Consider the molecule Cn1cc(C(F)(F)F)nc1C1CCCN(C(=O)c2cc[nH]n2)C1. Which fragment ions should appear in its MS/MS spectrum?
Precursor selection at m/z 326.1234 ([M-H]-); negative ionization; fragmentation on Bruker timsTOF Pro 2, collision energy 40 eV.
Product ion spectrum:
67.031; 141 / 110.037; 1000 (C4H4N3O-) / 161.033; 101 (C6H4F3N2-) / 162.041; 114 / 187.050; 141 (C8H6F3N2-) / 188.056; 426 / 201.064; 120 (C9H8F3N2-) / 203.079; 114 (C9H10F3N2-)
CCS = 172.1
